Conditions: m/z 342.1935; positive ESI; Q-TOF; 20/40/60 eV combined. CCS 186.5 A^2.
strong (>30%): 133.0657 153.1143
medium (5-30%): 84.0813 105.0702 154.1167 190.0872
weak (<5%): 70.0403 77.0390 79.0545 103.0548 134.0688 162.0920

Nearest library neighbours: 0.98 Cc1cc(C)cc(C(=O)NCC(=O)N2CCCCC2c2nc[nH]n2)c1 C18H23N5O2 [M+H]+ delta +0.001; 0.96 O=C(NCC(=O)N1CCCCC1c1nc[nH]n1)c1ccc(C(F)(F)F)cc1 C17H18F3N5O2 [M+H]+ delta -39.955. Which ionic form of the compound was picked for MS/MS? [M+H]+. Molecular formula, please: C18H23N5O2. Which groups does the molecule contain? amide; benzene ring; piperidine. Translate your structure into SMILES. Cc1ccc(C(=O)NCC(=O)N2CCCCC2c2nc[nH]n2)cc1C.
